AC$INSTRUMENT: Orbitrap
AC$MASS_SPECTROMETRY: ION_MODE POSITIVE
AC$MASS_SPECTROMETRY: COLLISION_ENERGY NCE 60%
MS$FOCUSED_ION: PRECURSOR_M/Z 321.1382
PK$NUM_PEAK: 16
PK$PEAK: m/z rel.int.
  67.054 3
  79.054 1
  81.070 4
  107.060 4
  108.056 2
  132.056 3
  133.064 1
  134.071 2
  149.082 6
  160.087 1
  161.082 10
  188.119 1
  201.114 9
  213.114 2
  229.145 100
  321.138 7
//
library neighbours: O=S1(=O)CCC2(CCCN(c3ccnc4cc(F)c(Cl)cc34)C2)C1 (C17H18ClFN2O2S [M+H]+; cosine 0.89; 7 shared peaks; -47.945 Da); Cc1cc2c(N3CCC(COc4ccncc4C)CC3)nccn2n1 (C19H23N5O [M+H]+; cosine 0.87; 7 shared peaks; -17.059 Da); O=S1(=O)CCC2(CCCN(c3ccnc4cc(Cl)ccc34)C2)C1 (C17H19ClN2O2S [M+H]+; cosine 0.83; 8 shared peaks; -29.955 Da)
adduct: [M+H]+
candidate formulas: C16H26Cl2O2 (-0.2 ppm), C15H26ClO3P (+0.4 ppm), C15H20N4O2S (+0.7 ppm), C12H24ClF3N2S (+2.6 ppm), C10H21ClN8S (+3.4 ppm); 24 CHNOPSFCl formulas within 5 ppm
formula: C15H20N4O2S
precursor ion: C15H21N4O2S+
fragments: 229.145 C13H17N4+, 201.114 C11H13N4+, 161.082 C8H9N4+, 149.082 C7H9N4+, 81.070 C6H9+
smiles: Cc1nc(N2CCCC3(CCS(=O)(=O)C3)C2)c2cc[nH]c2n1
